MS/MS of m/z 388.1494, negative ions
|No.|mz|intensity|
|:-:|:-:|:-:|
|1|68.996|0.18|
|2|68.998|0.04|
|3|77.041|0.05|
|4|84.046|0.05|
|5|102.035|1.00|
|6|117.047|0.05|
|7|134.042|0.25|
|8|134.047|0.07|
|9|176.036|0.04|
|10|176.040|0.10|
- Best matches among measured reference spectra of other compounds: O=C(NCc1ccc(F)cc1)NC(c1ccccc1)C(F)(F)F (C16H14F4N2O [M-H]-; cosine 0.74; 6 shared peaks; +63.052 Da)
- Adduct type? [M+HCOO]-
- Provide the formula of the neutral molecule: C16H20F3N3O2
- What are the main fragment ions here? 102.035 C7H4N-; 84.046 C4H6NO-; 68.996 CF3-
- Anyone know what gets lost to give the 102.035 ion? C10H17F3N2O4
- Canonical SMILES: O=C(NCCCN1CCCC1=O)NC(c1ccccc1)C(F)(F)F
- Which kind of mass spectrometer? Bruker timsTOF Pro 2
- Which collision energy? 60 eV
- Collision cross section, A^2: 186.6
